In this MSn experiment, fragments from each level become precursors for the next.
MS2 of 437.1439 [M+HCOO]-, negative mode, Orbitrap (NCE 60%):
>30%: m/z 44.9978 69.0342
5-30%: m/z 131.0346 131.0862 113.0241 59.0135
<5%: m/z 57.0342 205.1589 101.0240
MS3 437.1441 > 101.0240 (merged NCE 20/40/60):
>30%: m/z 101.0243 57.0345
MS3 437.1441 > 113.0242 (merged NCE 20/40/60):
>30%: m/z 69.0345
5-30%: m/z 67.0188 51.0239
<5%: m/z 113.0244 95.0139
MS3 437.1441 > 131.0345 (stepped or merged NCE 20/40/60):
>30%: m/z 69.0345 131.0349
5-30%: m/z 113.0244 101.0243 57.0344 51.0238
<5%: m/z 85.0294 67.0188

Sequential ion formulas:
C21H25O10- -(C17H20O7)-> C4H5O3-
C21H25O10- -(C16H20O7)-> C5H5O3-
formula: C20H24O8
class: Prenol lipids / Terpene lactones
name: Vernodalol
smiles: COC(=O)C(=C)C1C(OC(=O)C(=C)CO)CC2(C=C)COC(=O)C(=C)C2C1O
main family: Asteraceae
